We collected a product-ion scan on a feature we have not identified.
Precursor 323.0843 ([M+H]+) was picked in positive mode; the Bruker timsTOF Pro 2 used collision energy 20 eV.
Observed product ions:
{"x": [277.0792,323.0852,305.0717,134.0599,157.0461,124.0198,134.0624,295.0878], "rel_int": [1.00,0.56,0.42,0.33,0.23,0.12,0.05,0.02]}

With [M+H]+ as the ion type, we get M = 323.0843 - 1.0073 = 322.0770.
Mass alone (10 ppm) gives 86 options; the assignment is C15H12F2N2O4, error +1.6 ppm, RDBE 10.
Explained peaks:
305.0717 C15H11F2N2O3+, loss of water (H2O)
277.0792 C14H11F2N2O2+, loss of formic acid (or H2O + CO) (CH2O2)
157.0461 C8H7F2O+, loss of C7H6N2O3
134.0599 C8H8NO+, loss of C7H5F2NO3
Substructures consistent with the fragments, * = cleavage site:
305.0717 *C(=O)c1ccc(C(=O)NCc2ccccc2OC(F)F)cn1
277.0792 *c1ccc(C(=O)NCc2ccccc2OC(F)F)cn1
157.0461 *Cc1ccccc1OC(F)F
134.0599 *C(=O)NCc1ccccc1*
Taken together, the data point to c1(C(=O)O)ccc(C(=O)NCc2ccccc2OC(F)F)cn1 (C15H12F2N2O4).
